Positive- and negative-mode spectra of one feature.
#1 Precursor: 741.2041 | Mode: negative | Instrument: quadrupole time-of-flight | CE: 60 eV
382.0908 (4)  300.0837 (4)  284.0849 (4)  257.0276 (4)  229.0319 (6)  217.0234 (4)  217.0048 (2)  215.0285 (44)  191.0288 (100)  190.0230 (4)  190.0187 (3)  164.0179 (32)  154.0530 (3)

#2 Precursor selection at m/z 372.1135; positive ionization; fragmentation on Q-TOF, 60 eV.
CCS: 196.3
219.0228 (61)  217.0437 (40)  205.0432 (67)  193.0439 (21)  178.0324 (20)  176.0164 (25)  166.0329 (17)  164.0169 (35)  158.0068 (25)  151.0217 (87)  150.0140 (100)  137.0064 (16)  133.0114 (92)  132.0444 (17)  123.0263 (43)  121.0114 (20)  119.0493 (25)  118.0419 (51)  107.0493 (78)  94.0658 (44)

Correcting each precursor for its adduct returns 371.1057 from 741.2041 as [2M-H]-, 371.1062 from 372.1135 as [M+H]+.
formula: C17H17N5O3S
fragments: from the [2M-H]- precursor, 191.0288 C9H7N2OS-, 190.0187 C7H4N5S-
smiles: CC1(Cn2cc(C(=O)Nc3nc(-c4cccc(O)c4)cs3)nn2)COC1
